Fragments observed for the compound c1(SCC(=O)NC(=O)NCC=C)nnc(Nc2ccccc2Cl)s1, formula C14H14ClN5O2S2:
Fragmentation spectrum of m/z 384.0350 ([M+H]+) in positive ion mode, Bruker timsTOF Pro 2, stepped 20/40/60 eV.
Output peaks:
126.011;15 = C6H5ClN+
134.006;13
150.025;16
152.015;39
154.008;25
169.983;58
208.028;19
283.972;30 = C10H7ClN3OS2+
326.978;100 = C11H8ClN4O2S2+
